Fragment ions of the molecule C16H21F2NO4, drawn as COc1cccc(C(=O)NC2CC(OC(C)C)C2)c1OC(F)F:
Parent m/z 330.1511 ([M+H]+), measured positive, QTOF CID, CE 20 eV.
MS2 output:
(71.0499,12),(100.0562,4),(113.0964,6),
(150.0553,12),(151.0402,22),(178.0502,12),
(198.0567,8),(201.0362,49),(250.0878,27),
(268.0984,98),(270.0943,3),(288.1046,17),
(290.1396,2),(310.1454,100),(330.1517,16)
Ion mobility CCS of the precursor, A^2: 172.4
